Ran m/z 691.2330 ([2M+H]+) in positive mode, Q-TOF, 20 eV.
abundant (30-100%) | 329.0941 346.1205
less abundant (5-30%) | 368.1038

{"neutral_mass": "345.1125", "formula": "C17H16FN3O4"}
